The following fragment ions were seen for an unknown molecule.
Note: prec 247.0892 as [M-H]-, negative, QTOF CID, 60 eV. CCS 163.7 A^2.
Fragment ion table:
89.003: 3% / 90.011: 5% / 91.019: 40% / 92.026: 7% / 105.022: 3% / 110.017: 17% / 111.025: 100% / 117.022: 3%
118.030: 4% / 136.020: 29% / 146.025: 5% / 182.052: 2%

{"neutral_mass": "248.0961", "fragments": "136.020 C7H3FNO-, 111.025 C6H4FO-, 110.017 C6H3FO-, 91.019 C6H3O-, 90.011 C6H2O-", "formula": "C13H13FN2O2", "smiles": "Cn1ccc(CNC(=O)c2ccc(O)cc2F)c1"}
